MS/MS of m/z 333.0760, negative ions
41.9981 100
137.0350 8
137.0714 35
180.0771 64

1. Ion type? [M-H]-
2. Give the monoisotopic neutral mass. 334.0833
3. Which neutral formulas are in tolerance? C15H15ClN4O3 (0.0 ppm), C10H20FO9P (+1.1 ppm), C12H19Cl2F3N2O (+1.9 ppm), C9H19FN2O8S (-4.0 ppm); 49 CHNOPSFCl formulas within 5 ppm
4. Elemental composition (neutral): C15H15ClN4O3
5. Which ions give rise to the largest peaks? 180.0771 C8H10N3O2-; 137.0714 C7H9N2O-; 137.0350 C6H5N2O2-; 41.9981 CNO-
6. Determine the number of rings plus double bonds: 10
7. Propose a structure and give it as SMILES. O=C(Nc1ccccc1Cl)N1CCC(c2cc(=O)[nH]c(=O)[nH]2)C1
8. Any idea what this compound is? N-(2-chlorophenyl)-3-(2,6-dioxo-1,2,3,6-tetrahydropyrimidin-4-yl)pyrrolidine-1-carboxamide
9. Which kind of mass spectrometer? Orbitrap ID-X
10. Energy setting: NCE 60
